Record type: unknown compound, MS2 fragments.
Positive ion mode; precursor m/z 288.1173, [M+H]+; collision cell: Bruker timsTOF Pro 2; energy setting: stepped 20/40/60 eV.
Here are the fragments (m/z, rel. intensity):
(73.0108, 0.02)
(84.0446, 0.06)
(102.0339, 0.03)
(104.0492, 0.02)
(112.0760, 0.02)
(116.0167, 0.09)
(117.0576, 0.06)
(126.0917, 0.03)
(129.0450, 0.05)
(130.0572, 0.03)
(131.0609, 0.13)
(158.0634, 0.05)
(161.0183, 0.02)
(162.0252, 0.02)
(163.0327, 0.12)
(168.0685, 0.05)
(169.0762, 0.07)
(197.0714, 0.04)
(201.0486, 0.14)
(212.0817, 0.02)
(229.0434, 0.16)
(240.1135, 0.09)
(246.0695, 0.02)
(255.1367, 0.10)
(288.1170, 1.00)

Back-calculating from [M+H]+, 288.1173 - 1.0073 yields a neutral mass of 287.1100 Da.
Candidate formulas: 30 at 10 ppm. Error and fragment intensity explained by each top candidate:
C7H19ClFN7S +1.8 ppm, 54%
C15H17N3OS +2.8 ppm, 96%
C8H14FN9S +8.1 ppm, 49%
C7H16ClF2N7O +9.5 ppm, 50%
The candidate C15H17N3OS wins on explained fragment intensity; error +2.8 ppm, RDBE 9.
Fragment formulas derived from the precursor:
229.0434 C12H9N2OS+, loss of C3H9N
201.0486 C11H9N2S+, loss of C4H9NO
163.0327 C8H7N2S+, loss of C7H11NO
158.0634 C7H12NOS+, loss of C8H6N2
131.0609 C8H7N2+, loss of C7H11NOS
116.0167 C4H6NOS+, loss of C11H12N2
84.0446 C4H6NO+, loss of C11H12N2S
Structural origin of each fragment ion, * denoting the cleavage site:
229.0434 *CCC(Sc1nncc2ccccc12)C(*)=O
201.0486 *CCC(*)Sc1nncc2ccccc12
163.0327 *Sc1nncc2ccccc12
158.0634 *SC1CCN(C(C)C)C1=O
Structure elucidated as CC(C)N1CCC(Sc2nncc3ccccc23)C1=O; its formula is C15H17N3OS.
